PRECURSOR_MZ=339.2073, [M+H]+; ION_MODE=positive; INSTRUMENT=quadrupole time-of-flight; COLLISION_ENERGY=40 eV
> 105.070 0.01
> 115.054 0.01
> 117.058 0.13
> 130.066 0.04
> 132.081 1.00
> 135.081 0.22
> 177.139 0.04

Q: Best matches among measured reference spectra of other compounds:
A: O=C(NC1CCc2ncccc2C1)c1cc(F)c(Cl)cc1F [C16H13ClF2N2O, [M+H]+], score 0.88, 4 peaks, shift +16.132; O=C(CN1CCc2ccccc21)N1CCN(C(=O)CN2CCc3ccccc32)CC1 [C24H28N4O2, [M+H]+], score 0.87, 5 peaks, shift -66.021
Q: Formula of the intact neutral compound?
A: C21H26N2O2
Q: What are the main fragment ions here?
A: 177.139 C11H17N2+; 135.081 C9H11O+; 132.081 C9H10N+; 130.066 C9H8N+; 117.058 C8H7N+
Q: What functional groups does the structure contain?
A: amide; methoxy; benzene ring; pyridine
Q: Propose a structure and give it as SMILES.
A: CCN(C(=O)Cc1ccc(C)c(OC)c1)C1CCCc2cccnc21
